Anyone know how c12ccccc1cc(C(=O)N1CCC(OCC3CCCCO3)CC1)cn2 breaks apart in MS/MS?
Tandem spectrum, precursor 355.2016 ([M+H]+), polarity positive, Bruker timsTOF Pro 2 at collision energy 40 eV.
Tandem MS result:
82.065;2% C5H8N+, 128.050;17% C9H6N+, 156.045;100% C10H6NO+, 158.061;13% C10H8NO+, 239.118;7% C15H15N2O+
CCS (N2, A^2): 185.3
